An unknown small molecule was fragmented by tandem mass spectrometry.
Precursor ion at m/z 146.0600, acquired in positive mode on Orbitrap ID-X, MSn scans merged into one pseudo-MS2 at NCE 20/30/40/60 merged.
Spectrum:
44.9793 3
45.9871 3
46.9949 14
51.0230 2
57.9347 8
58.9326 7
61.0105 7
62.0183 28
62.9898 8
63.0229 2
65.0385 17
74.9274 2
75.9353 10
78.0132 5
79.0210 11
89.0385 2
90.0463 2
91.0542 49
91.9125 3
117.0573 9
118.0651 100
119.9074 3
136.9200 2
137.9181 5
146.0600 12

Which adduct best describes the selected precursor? [M+H]+. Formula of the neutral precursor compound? C9H7NO. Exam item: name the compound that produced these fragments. INDOLE-3-CARBOXALDEHYDE. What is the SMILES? O=Cc1c[nH]c2ccccc12.
